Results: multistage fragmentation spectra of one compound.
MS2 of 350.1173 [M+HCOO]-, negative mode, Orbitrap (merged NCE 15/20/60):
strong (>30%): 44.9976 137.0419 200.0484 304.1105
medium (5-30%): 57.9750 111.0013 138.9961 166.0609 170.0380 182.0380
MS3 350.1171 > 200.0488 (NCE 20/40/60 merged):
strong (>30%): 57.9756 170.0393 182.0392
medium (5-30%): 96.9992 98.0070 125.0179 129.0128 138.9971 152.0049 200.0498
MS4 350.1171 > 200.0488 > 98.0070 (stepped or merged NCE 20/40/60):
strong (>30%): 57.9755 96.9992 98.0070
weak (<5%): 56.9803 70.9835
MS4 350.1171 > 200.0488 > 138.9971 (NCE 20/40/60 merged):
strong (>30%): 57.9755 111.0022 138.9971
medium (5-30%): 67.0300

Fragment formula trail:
C16H20N3O4S- -(C9H10O2)-> C7H10N3O2S- -(C2H7NO)-> C5H3N2OS-
Which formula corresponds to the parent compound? C15H19N3O2S. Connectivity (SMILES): CNC(=O)Cn1c(CO)cnc1SCc1ccccc1C.
